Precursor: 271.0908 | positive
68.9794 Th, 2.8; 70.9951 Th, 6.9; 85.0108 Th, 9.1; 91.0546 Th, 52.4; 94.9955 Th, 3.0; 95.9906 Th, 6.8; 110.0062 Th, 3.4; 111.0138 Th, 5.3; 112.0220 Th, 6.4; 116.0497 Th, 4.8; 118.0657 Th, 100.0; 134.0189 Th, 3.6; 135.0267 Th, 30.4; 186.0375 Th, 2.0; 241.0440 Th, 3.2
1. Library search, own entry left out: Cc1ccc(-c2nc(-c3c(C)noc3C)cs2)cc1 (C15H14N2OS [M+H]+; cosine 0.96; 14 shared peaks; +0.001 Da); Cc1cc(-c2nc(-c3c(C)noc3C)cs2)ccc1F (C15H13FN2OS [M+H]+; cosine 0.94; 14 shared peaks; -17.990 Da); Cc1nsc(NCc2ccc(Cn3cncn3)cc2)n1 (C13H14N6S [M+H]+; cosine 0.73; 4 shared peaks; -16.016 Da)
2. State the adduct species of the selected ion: [M+H]+
3. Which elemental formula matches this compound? C15H14N2OS
4. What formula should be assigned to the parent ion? C15H15N2OS+
5. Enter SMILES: Cc1cccc(-c2nc(-c3c(C)noc3C)cs2)c1
6. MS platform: Bruker timsTOF Pro 2
7. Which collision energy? 60 eV
8. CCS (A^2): 164.5
